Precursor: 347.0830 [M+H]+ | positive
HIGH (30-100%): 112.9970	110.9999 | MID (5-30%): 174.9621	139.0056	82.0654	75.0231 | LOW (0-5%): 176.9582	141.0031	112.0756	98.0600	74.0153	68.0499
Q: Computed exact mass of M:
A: 346.0754
Q: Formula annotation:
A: C14H19ClN2O4S
Q: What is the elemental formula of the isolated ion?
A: C14H20ClN2O4S+
Q: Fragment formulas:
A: 174.9621 C6H4ClO2S+; 110.9999 C6H4Cl+; 82.0654 C5H8N+; 75.0231 C6H3+
Q: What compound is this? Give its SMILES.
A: O=C(NCCO)C1CCN(S(=O)(=O)c2ccc(Cl)cc2)CC1
Q: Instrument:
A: Bruker timsTOF Pro 2
Q: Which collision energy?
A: 60 eV
Q: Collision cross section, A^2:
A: 173.7
